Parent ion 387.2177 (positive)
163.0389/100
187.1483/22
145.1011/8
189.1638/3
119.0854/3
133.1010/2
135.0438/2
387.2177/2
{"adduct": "[M+H-H2O]+", "candidate_formulas": "C13H33FN6O5S (-1.8 ppm), C23H32O6 (+2.7 ppm), C19H36F4S2 (+3.8 ppm); 37 CHNOPSFCl formulas within 5 ppm", "formula": "C23H32O6", "precursor_ion": "C23H31O5+", "smiles": "C1(O)C(O)CC2(C)C(CCC(C)C23Cc2c(O)cc(CO)c(C=O)c2O3)C1(C)C", "name": "Mer NF5003B", "instrument": "Orbitrap ID-X", "collision_energy": "NCE 45"}
